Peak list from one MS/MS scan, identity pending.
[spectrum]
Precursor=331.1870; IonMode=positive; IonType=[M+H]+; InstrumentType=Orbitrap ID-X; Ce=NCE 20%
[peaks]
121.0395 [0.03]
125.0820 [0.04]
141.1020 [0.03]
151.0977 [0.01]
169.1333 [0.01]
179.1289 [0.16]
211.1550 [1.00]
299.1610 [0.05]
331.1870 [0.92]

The [M+H]+ assignment implies a neutral mass of 331.1870 - 1.0073 = 330.1797 Da.
Against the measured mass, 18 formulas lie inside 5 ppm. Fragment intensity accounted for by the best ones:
C11H23ClN10 +0.5 ppm, 18%
C16H30N2OS2 -0.7 ppm, 7%
C15H26N2O6 +1.9 ppm, 7%
C16H22N6O2 -2.1 ppm, 100%
C8H24ClFN10O -3.0 ppm, 91%
Assigned: C16H22N6O2; ppm error -2.1; rings + double bonds 9.
Can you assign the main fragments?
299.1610 C15H19N6O+, loss of methanol (CH4O)
211.1550 C10H19N4O+, loss of C6H4N2O
179.1289 C9H15N4+, loss of C7H8N2O2
125.0820 C5H9N4+, loss of C11H14N2O2
Give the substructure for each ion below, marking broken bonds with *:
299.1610 *C1CCN(c2nnc(C(=O)Nc3ccccn3)n2CC)CC1
211.1550 *c1nnc(N2CCC(OC)CC2)n1CC
179.1289 *c1nnc(N2CCC(*)CC2)n1CC
Formula C16H22N6O2 - structure CCn1c(C(=O)Nc2ccccn2)nnc1N1CCC(OC)CC1.
